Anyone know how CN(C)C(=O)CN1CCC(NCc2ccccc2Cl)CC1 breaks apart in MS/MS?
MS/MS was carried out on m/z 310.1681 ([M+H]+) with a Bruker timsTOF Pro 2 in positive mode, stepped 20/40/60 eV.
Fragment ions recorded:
> 30 % | 310.1682 96.0814 169.1343
5–30 % | 125.0161 237.1162 194.0739 115.0874
≤ 5 % | 124.0769
Collision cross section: 170.9
